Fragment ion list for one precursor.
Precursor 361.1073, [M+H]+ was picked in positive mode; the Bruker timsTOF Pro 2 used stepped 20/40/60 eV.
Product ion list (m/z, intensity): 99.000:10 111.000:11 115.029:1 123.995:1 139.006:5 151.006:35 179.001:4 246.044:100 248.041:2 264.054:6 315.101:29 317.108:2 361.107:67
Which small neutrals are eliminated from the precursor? CH2O2 (formic acid (or H2O + CO)) to 315.101. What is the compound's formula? C17H17ClN4O3. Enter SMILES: O=C(O)C1CCCN1C(=O)c1nc(C2CC2)n(-c2ccccc2Cl)n1.
